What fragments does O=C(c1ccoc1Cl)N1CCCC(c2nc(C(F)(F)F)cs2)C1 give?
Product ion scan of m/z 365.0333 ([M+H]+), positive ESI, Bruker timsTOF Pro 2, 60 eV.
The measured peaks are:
m/z,Intensity
72.985,14
86.964,27
100.980,5
128.974,100
Collision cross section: 167.8
